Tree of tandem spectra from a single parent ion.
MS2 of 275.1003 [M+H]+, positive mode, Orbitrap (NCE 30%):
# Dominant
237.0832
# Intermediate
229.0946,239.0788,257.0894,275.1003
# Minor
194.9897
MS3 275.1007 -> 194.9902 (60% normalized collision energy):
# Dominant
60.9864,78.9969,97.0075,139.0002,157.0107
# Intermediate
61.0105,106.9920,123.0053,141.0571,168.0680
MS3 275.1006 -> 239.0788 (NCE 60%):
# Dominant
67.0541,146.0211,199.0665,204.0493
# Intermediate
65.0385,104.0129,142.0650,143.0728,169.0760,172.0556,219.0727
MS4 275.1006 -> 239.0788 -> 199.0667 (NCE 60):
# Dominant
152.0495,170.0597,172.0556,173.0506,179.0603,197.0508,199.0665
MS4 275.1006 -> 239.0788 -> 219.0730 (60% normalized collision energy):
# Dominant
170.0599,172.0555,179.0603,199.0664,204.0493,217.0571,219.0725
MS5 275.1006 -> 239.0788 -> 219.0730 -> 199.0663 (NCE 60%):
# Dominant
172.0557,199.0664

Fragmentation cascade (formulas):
C12H14F3N2O2+ -(H4O2)-> C12H10F3N2+ -(F2H2)-> C12H8FN2+
C12H14F3N2O2+ -(H4O2)-> C12H10F3N2+ -(FH)-> C12H9F2N2+ -(FH)-> C12H8FN2+
1. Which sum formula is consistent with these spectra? C12H13F3N2O2
2. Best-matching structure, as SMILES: CC1CN(c2ncccc2C(F)(F)F)CC1C(=O)O
